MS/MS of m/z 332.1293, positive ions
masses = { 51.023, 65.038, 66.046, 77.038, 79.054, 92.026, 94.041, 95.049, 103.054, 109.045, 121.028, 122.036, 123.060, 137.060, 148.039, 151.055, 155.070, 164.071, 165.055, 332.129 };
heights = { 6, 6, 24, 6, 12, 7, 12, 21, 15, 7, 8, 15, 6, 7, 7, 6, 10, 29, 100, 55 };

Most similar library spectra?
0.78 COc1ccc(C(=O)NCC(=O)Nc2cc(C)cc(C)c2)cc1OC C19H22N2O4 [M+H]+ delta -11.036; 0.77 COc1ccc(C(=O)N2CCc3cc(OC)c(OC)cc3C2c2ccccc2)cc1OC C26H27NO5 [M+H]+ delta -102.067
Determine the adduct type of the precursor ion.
[M+H]+
Identify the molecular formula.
C18H18FNO4
What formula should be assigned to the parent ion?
C18H19FNO4+
What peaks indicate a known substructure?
109.045 = fluorobenzyl
What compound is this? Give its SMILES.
COc1ccc(C(=O)NC2(c3ccccc3F)COC2)cc1OC
MS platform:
Orbitrap ID-X, MSn scans merged into one pseudo-MS2
Which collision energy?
stepped or merged NCE 20/30/40/60
